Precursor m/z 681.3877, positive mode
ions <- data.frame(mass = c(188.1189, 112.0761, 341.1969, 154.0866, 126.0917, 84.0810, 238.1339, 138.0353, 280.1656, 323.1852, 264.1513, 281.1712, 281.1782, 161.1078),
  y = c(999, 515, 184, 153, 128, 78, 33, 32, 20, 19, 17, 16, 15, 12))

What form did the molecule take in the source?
[2M+H]+
Molecular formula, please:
C19H24N4O2
Chemical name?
1-acetyl-N-[3-(3,5-dimethylphenyl)-1H-pyrazol-5-yl]piperidine-4-carboxamide
Canonical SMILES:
CC(=O)N1CCC(C(=O)Nc2cc(-c3cc(C)cc(C)c3)n[nH]2)CC1
Instrument:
Bruker timsTOF Pro 2
Which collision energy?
60 eV
CCS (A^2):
259.3
